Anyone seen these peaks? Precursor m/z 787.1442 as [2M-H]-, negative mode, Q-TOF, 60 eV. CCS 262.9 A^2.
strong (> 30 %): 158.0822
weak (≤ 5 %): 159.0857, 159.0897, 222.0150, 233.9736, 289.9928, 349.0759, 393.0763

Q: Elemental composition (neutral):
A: C18H19ClN2O4S
Q: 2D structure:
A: O=C(O)CN(C(=O)Cc1csc(-c2ccccc2Cl)n1)C1CCOCC1
